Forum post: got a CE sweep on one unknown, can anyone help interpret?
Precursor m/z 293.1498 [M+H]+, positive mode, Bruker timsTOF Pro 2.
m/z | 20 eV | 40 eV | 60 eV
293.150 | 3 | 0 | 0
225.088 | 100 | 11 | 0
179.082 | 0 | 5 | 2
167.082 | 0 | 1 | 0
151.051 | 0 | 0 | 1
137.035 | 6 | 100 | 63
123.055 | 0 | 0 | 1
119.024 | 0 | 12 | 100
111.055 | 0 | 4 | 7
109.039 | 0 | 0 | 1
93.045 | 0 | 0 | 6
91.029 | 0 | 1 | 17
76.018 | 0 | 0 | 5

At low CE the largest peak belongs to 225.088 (C10H13N2O4+); by high CE, 119.024 (C6H3N2O+) is largest.
1. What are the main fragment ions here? 225.088 C10H13N2O4+; 137.035 C6H5N2O2+; 119.024 C6H3N2O+; 91.029 C5H3N2+
2. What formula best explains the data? C15H20N2O4
3. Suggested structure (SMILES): O=C(Nc1ccc(OC2CCCC2)nc1)C1(O)CCOC1
